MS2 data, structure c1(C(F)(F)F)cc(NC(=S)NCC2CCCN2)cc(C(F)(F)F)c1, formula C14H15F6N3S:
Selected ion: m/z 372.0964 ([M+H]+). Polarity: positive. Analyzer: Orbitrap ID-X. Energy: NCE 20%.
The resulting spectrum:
   Product m/z           Int.
-----------------------------
       84.0805           0.31
      101.0416           0.09
      101.1070           0.70
      143.0635           0.05
      355.0693           0.03
      372.0960           1.00
